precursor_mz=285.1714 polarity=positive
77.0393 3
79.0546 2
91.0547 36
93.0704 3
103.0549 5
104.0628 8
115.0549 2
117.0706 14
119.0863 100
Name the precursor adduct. [M+H]+. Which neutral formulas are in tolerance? C16H20N4O (+1.5 ppm), C12H25FO6 (+2.1 ppm), C8H24N6O3S (+3.7 ppm), C9H17FN10 (+6.9 ppm), C13H26F2O2S (+6.9 ppm); 17 CHNOPSFCl formulas within 10 ppm. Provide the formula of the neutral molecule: C16H20N4O. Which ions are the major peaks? 119.0863 C9H11+, 117.0706 C9H9+, 104.0628 C8H8+, 103.0549 C8H7+, 91.0547 C7H7+. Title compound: N-cyclopropyl-N-[(4-ethylphenyl)methyl]-5-methyl-2H-1,2,3-triazole-4-carboxamide. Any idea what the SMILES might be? CCc1ccc(CN(C(=O)c2n[nH]nc2C)C2CC2)cc1. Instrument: Bruker timsTOF Pro 2. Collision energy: 40 eV. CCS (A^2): 169.2.
